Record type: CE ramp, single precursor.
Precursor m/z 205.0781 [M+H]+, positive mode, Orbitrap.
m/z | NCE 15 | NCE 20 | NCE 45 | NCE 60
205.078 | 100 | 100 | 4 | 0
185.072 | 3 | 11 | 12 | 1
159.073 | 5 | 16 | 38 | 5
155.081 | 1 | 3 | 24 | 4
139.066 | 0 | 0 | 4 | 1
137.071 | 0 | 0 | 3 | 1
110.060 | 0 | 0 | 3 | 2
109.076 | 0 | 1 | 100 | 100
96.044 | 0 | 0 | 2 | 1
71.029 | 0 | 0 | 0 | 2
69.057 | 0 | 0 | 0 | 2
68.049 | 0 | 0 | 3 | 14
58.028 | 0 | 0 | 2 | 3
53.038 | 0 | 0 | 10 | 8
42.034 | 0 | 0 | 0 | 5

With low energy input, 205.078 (C8H11F2N2O2+) is the prominent product ion; with high energy input, 109.076 (C6H9N2+) is.
Question: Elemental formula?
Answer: C8H10F2N2O2
Question: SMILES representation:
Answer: Cc1nn(C(F)F)c(C)c1CC(=O)O
